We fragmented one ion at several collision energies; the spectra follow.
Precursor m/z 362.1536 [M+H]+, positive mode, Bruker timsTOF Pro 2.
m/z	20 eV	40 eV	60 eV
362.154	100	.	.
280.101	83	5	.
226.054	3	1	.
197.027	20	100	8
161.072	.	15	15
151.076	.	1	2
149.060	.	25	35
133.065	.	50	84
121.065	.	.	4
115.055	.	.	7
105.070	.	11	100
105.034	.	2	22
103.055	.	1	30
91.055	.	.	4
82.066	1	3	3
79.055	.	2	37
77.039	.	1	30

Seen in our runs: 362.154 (C18H24N3O3S+) tops the low-energy scan, 105.070 (C8H9+) tops the high-energy scan.
{"fragments": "280.101 C14H18NO3S+; 197.027 C9H9O3S+; 133.065 C9H9O+; 105.070 C8H9+; 105.034 C7H5O+; 103.055 C8H7+; 79.055 C6H7+; 77.039 C6H5+", "formula": "C18H23N3O3S", "smiles": "c1cc(S(=O)(=O)N2CCCC(n3cc(C)cn3)C2)cc2c1OCCC2"}
